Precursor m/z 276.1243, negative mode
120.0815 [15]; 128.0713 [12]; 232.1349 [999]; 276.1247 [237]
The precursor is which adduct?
[M-H]-
What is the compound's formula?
C15H19NO4
Formula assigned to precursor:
C15H18NO4-
Which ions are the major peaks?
232.1349 C14H18NO2-
Neutral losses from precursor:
CO2 (carbon dioxide) to 232.1349
Canonical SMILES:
Cc1cc(C)c(C(=O)O)cc1NC(=O)C1CCOCC1
MS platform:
Bruker timsTOF Pro 2
CE:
20 eV
Collision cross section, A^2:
169.8
